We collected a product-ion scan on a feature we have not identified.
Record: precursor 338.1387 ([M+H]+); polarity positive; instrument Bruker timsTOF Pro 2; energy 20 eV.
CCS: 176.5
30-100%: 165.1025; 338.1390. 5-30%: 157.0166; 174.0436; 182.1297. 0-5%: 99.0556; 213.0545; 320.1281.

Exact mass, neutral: 337.1306
For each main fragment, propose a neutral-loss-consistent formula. 182.1297 C9H16N3O+; 165.1025 C9H13N2O+; 157.0166 C6H6ClN2O+
m/z 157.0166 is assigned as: C6H6ClN2O+
Neutral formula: C15H20ClN5O2
What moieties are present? amide, pyrazole, aryl chloride
What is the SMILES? CCc1n[nH]c(C(=O)NC2CCC(Cc3nnc(C)o3)C2)c1Cl
